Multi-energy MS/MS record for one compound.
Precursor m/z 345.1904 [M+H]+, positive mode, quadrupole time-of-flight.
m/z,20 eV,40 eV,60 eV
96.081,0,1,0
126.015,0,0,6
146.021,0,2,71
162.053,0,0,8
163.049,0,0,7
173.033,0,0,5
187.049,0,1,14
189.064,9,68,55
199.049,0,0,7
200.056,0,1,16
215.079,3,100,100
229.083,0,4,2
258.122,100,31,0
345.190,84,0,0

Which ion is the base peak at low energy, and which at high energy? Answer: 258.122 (C12H15F3N3+) and 215.079 (C10H10F3N2+), respectively.
{"fragments": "258.122 C12H15F3N3+, 215.079 C10H10F3N2+, 200.056 C9H7F3N2+, 189.064 C8H8F3N2+, 187.049 C8H6F3N2+, 146.021 C6H3F3N+", "formula": "C16H23F3N4O", "smiles": "CC(C)NC(=O)C(C)N1CCN(c2cc(C(F)(F)F)ccn2)CC1", "name": "N-(propan-2-yl)-2-{4-[4-(trifluoromethyl)pyridin-2-yl]piperazin-1-yl}propanamide"}
